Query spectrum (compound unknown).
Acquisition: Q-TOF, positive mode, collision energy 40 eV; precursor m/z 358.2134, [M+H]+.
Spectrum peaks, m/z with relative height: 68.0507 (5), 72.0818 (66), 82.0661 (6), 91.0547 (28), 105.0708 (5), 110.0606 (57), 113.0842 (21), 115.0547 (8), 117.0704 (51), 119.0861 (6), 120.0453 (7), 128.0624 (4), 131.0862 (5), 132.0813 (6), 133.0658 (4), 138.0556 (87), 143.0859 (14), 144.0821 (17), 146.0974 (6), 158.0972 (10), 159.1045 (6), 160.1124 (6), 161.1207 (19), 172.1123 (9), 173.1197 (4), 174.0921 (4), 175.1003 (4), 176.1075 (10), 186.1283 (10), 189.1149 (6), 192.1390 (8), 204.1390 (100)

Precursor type [M+H]+; M(neutral) = 358.2134 - 1.0073 = 357.2061 Da.
At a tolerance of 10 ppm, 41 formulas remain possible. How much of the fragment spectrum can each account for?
C13H27N9OS +0.5 ppm, 100%
C20H27N3O3 +2.5 ppm, 100%
C14H28N7O2P +5.4 ppm, 100%
Tie-break: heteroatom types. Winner C20H27N3O3 (+2.5 ppm, RDBE 9); runner-up C13H27N9OS needs more element kinds.
Fragment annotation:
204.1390 C13H18NO+, loss of C7H10N2O2
138.0556 C7H8NO2+, loss of C13H20N2O
117.0704 C9H9+, loss of C11H19N3O3
110.0606 C6H8NO+, loss of C14H20N2O2
72.0818 C4H10N+, loss of C16H18N2O3
Assigned: 2-(3,5-dimethyl-1,2-oxazol-4-yl)-N-{[(2S,3S)-4-ethyl-3-phenylmorpholin-2-yl]methyl}acetamide / C20H27N3O3 / CCN1CCOC(CNC(=O)Cc2c(C)noc2C)C1c1ccccc1
